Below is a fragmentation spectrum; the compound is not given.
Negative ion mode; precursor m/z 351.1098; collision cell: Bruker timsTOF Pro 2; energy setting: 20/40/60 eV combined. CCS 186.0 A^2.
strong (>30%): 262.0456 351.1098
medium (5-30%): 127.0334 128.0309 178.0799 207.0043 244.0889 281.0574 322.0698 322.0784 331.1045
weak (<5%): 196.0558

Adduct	[M-H]-
Formula	C16H18F2N4OS
Smiles	CCNc1nc(C(=O)N2CCN(c3cc(F)ccc3F)CC2)cs1
